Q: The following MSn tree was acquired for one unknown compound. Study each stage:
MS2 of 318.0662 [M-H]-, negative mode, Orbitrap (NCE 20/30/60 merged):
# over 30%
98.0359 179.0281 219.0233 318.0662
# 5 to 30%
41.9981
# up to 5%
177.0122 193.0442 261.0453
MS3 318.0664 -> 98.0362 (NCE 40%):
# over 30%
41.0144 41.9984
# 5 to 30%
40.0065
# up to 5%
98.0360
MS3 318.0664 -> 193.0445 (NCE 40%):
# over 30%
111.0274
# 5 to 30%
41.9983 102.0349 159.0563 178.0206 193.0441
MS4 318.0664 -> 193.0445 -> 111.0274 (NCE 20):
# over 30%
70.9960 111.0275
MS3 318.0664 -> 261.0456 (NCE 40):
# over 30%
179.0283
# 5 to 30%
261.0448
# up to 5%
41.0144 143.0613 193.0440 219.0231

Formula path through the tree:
C13H12N5O3S- -(C10H8N2O2S)-> C3H4N3O-
C13H12N5O3S- -(C4H3N3O2)-> C9H9N2OS-
Formula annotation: C13H13N5O3S
Annotation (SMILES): Cc1noc(NC(=O)Cn2cnc3sc(C)c(C)c3c2=O)n1
